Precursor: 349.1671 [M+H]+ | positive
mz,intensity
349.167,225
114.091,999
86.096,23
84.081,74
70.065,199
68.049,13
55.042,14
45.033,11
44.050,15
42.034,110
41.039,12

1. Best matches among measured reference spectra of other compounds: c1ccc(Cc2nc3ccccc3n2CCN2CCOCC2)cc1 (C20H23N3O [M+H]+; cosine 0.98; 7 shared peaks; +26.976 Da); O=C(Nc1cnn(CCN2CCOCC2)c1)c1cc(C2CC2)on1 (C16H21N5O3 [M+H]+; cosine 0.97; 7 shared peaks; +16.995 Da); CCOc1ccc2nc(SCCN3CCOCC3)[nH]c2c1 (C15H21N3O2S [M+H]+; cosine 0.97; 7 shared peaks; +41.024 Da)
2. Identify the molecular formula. C17H21FN4O3
3. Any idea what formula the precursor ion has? C17H22FN4O3+
4. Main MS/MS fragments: 114.091 C6H12NO+, 70.065 C4H8N+, 42.034 C2H4N+
5. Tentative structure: COc1ccc(F)cc1C(=O)Nc1cnn(CCN2CCOCC2)c1
6. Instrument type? Orbitrap ID-X, MSn scans merged into one pseudo-MS2
7. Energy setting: merged NCE 20/30/40/60
